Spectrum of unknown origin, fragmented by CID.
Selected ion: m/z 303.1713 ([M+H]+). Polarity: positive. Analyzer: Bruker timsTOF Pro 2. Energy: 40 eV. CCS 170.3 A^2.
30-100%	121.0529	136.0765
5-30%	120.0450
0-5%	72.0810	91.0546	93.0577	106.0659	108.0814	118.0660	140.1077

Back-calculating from [M+H]+, 303.1713 - 1.0073 yields a neutral mass of 302.1640 Da.
Against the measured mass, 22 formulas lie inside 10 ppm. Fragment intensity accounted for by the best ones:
C10H22N8OS +1.0 ppm, 100%
C17H22N2O3 +3.2 ppm, 100%
C11H23N6O2P +6.7 ppm, 100%
Coverage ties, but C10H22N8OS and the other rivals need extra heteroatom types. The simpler C17H22N2O3 is right (+3.2 ppm; RDBE 8).
Fragment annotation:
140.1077 C8H14NO+, loss of C9H9NO2
136.0765 C8H10NO+, loss of C9H13NO2
121.0529 C7H7NO+, loss of C10H16NO2
120.0450 C7H6NO+, loss of C10H17NO2
108.0814 C7H10N+, loss of C10H13NO3
Fragment-to-structure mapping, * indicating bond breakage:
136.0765 *CN(*)c1ccccc1OC
121.0529 *N(*)c1ccccc1OC
120.0450 *N(*)c1ccccc1OC
Structure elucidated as COc1ccccc1N1CC(C(=O)N(C)C2CC2)CCC1=O; its formula is C17H22N2O3.
